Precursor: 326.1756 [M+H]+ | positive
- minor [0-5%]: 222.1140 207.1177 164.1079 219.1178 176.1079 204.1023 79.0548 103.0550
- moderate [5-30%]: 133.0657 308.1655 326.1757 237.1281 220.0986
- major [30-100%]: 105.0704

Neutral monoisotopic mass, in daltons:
325.1678
Determine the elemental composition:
C20H23NO3
Which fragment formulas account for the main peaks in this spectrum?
308.1655 C20H22NO2+, 222.1140 C12H16NO3+, 220.0986 C12H14NO3+, 133.0657 C9H9O+, 105.0704 C8H9+
Which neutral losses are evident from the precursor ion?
H2O (water) to 308.1655
Structure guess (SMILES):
Cc1ccc(CN(CCO)C(=O)C2OCCc3ccccc32)cc1
Instrument:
Bruker timsTOF Pro 2
Which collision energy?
20 eV
CCS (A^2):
176.4
